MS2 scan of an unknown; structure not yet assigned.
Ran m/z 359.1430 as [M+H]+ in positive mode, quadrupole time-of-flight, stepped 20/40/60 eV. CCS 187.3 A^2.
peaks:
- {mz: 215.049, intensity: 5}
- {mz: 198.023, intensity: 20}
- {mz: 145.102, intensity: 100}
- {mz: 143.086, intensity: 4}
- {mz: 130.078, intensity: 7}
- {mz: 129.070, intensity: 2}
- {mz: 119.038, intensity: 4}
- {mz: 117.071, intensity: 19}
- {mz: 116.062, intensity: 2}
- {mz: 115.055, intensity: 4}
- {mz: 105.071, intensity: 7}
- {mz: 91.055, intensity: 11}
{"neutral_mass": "358.1351", "precursor_ion": "C19H23N2O3S+", "formula": "C19H22N2O3S", "rdbe": "10", "groups": "amide, aniline nitrogen, sulfonamide, benzene ring", "smiles": "CC1(C)CC(NC(=O)c2ccccc2NS(C)(=O)=O)c2ccccc21"}
